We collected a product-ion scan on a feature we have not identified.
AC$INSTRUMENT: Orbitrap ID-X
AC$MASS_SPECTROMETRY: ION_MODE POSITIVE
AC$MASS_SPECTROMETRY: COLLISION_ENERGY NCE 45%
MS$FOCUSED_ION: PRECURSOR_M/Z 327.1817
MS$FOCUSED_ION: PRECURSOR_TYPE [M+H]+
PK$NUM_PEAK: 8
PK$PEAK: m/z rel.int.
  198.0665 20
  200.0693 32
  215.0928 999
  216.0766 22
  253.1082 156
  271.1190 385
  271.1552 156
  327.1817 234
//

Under [M+H]+, neutral M equals 327.1817 - 1.0073 = 326.1744 Da.
formula_candidates=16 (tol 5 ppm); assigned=C18H22N4O2; error=+0.5 ppm; rdbe=10
Top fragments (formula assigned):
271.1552 C15H19N4O+, loss of C3H4O
271.1190 C14H15N4O2+, loss of butene (C4H8)
253.1082 C14H13N4O+, loss of C4H10O
215.0928 C11H11N4O+, loss of C7H12O
This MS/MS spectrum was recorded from CCC(=O)Nc1nn(CC(C)C)c2nc3ccc(OC)cc3cc12, which has the formula C18H22N4O2.
